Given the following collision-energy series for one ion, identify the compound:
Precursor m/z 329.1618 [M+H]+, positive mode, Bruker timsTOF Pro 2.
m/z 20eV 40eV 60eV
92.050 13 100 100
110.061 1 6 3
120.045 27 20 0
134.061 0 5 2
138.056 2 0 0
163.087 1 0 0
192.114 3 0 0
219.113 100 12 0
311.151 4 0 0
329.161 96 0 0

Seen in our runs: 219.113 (C12H15N2O2+) tops the low-energy scan, 92.050 (C6H6N+) tops the high-energy scan.
{"fragments": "219.113 C12H15N2O2+, 120.045 C7H6NO+, 92.050 C6H6N+", "formula": "C17H20N4O3", "smiles": "n1oc(C2C(C)OCCN2C(=O)c2ncccc2C)nc1C1CC1"}
